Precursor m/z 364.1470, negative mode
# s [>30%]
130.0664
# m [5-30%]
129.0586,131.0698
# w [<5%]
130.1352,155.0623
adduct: [M-H]-
neutral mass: 365.1540
formula: C21H20FN3O2
smiles: Cc1[nH]c2ccccc2c1C(=O)NC1CCN(Cc2ccc(F)cc2)C1=O
instrument: Bruker timsTOF Pro 2
collision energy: 60 eV
ccs: 191.8
